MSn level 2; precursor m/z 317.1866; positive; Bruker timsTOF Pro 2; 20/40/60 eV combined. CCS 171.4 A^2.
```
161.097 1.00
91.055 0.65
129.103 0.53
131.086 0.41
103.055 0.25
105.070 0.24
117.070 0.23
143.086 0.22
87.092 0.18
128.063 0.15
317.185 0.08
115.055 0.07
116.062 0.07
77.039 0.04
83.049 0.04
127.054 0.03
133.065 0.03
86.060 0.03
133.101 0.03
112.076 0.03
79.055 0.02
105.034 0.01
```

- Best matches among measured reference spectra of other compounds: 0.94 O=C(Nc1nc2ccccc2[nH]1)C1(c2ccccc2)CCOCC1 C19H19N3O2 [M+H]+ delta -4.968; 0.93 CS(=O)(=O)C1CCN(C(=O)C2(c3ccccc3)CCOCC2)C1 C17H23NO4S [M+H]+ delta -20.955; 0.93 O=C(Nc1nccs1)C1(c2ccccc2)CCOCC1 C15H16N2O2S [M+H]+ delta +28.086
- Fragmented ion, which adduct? [M+H]+
- Candidate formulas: C15H25FN2O4 (-1.6 ppm), C18H24N2O3 (+2.0 ppm), C15H28ClF3O (+3.9 ppm), C13H25ClN6O (+4.7 ppm), C16H23F3N2O (+9.7 ppm); 24 CHNOPSFCl formulas within 10 ppm
- Chemical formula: C18H24N2O3
- Assign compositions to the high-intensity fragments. 161.097 C11H13O+, 143.086 C11H11+, 131.086 C10H11+, 129.103 C6H13N2O+, 117.070 C9H9+, 105.070 C8H9+, 103.055 C8H7+, 91.055 C7H7+
- Annotation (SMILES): CC(=O)N1CCN(C(=O)C2(c3ccccc3)CCOCC2)CC1
